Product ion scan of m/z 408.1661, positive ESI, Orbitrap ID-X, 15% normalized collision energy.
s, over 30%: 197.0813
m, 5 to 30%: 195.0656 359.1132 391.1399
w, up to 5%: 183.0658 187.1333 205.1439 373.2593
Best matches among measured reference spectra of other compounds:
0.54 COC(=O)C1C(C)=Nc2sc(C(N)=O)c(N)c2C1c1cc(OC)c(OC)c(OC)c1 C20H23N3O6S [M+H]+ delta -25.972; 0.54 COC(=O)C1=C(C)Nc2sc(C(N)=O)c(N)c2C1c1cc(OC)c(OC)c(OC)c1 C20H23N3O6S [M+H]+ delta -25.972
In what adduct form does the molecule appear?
[M+NH4]+
Give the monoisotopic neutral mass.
390.1315
Provide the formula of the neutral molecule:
C20H22O8
For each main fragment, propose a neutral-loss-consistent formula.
391.1399 C20H23O8+, 359.1132 C19H19O7+, 197.0813 C10H13O4+, 195.0656 C10H11O4+, 183.0658 C9H11O4+
